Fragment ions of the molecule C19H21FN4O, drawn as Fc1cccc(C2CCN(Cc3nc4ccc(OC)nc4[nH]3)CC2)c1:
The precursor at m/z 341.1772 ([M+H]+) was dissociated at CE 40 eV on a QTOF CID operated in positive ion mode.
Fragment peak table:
<peaks>
- 134.0720 = 7
- 149.0770 = 5
- 162.0672 = 100
- 180.1190 = 15
- 192.1188 = 29
</peaks>
Ion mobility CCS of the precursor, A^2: 190.1
